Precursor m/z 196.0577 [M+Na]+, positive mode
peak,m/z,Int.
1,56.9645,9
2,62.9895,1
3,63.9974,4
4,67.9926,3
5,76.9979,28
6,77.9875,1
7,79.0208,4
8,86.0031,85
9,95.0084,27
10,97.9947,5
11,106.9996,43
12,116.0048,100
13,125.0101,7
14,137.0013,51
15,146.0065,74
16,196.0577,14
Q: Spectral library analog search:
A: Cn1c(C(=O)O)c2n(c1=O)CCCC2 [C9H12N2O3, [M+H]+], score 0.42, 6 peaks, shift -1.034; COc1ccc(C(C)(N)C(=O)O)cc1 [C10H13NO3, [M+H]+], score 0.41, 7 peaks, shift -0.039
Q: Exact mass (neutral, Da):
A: 173.0688
Q: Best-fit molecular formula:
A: C7H11NO4
Q: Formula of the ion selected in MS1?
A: C7H11NNaO4+
Q: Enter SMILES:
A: C(=O)(O)COC1CN(C(C)=O)C1
Q: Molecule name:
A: 2-[(1-acetylazetidin-3-yl)oxy]acetic acid
Q: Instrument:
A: Orbitrap ID-X
Q: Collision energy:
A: NCE 15/20/60 merged
